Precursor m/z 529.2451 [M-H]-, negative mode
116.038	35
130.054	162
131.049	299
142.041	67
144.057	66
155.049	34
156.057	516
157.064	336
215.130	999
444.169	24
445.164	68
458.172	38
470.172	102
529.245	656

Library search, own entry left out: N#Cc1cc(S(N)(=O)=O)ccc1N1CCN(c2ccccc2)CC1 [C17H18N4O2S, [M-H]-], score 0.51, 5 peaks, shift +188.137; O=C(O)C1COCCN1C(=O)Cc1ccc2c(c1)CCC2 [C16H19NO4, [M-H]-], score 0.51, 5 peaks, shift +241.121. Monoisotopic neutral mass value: 530.2543. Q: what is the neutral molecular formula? C31H30N8O. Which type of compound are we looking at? Diazinanes / Piperazines. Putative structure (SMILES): Cc1cccc(C)c1-n1c(=O)c2cnc(Nc3ccc(N4CCN(C)CC4)cc3)nc2n2c3ccccc3nc12. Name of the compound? Lck Inhibitor. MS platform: Orbitrap ID-X, MSn scans merged into one pseudo-MS2. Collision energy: merged NCE 20/40/60.
